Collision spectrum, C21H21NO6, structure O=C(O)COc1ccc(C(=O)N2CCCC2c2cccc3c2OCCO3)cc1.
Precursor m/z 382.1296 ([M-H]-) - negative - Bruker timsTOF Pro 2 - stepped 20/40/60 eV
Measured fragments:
n mass INTENSITY annotation
1 93.034 3 C6H5O-
2 149.061 3 C9H9O2-
3 176.071 13 C10H10NO2-
4 178.086 2 C10H12NO2-
5 204.102 8 C12H14NO2-
6 324.125 100 C19H18NO4-
7 338.139 2 C20H20NO4-
8 382.130 23 C21H20NO6-
Ion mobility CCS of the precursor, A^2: 197.6
